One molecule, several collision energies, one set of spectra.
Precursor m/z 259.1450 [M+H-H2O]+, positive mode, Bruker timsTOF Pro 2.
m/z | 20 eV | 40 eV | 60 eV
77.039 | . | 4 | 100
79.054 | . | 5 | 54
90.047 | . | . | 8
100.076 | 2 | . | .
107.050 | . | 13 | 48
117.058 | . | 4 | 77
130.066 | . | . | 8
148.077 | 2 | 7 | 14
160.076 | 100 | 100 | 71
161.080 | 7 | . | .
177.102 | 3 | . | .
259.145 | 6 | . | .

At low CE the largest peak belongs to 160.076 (C10H10NO+); by high CE, 77.039 (C6H5+) is largest.
{"fragments": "160.076 C10H10NO+; 148.077 C9H10NO+; 117.058 C8H7N+; 107.050 C7H7O+; 79.054 C6H7+; 77.039 C6H5+", "formula": "C15H20N2O3", "smiles": "c1(C(=O)NCC(=O)NC(C)(C)C)ccc2c(c1)COC2"}
